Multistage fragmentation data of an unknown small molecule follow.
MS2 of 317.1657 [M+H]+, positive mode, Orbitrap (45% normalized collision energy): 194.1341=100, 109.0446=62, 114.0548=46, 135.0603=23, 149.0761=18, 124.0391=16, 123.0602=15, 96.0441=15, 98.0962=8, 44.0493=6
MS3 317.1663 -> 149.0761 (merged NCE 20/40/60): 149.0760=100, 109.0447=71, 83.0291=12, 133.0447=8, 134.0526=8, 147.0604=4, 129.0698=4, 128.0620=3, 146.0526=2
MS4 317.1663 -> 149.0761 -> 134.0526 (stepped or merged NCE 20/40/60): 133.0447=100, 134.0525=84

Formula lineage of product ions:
C18H22FN2O2+ -(C8H12N2O2)-> C10H10F+ -(CH3)-> C9H7F+
- Formula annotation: C18H21FN2O2
- Structure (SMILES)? Cc1cc(CC(=O)N2CCCC(c3ccc(F)cc3)CC2)no1
